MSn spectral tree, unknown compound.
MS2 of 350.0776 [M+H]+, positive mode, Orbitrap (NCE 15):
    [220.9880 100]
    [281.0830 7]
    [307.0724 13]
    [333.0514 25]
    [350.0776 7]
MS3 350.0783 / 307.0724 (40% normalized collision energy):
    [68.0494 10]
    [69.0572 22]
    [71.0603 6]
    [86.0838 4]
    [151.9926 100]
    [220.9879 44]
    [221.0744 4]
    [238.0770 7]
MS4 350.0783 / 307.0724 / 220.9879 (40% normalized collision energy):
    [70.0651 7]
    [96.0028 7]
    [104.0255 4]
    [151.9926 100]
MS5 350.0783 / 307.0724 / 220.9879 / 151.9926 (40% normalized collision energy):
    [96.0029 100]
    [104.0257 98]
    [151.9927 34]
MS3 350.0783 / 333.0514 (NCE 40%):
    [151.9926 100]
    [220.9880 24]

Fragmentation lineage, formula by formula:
C13H15F3N3O3S+, minus CHNO gives C12H14F3N2O2S+, minus C4H10N2 gives C8H4F3O2S+, minus CF3 gives C7H4O2S+
C13H15F3N3O3S+, minus H3N gives C13H12F3N2O3S+
Provide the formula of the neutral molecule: C13H14F3N3O3S
Tentative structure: NC(=O)NC1CCN(C(=O)c2ccccc2[S+]([O-])C(F)(F)F)C1
